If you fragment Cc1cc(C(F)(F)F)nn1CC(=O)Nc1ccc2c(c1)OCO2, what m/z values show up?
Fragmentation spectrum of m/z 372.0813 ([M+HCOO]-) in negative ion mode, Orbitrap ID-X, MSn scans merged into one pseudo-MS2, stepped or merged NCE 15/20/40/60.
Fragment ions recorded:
strong (>30%): 68.996 [CF3-] 143.042 [C6H5F2N2-] 149.033 [C5H4F3N2-] 326.076 [C14H11F3N3O3-]
medium (5-30%): 61.988 134.025 [C7H4NO2-] 163.049 [C6H6F3N2-] 189.028 [C7H4F3N2O-]
